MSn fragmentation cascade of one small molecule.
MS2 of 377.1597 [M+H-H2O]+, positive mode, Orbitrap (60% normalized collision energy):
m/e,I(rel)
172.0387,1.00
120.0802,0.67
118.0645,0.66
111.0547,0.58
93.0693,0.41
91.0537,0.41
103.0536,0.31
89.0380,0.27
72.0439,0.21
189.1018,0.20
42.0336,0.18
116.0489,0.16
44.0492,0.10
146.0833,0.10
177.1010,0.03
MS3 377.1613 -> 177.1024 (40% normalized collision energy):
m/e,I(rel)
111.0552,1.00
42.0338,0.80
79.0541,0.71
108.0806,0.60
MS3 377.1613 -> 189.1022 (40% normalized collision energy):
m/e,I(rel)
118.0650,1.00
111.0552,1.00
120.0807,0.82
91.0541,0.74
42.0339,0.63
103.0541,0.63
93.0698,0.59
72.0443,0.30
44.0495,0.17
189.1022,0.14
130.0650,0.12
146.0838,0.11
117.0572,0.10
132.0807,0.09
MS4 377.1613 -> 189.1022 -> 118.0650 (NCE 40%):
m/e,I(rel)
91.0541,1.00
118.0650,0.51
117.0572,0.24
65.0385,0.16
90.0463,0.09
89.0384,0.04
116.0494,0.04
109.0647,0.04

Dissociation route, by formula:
C21H21N4O3+ -(C11H8N2O2)-> C10H13N2O+
C21H21N4O3+ -(C10H8N2O2)-> C11H13N2O+ -(C3H5NO)-> C8H8N+
Identify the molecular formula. C21H22N4O4. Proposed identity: 2'-methyl-1-[4-(1,3-oxazol-5-yl)benzoyl]-6',7'-dihydro-2'H-spiro[piperidine-4,5'-pyrano[3,2-c]pyrazol]-7'-ol. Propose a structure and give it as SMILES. c1(-c2cnco2)ccc(C(=O)N2CCC3(CC2)CC(O)c2nn(C)cc2O3)cc1.
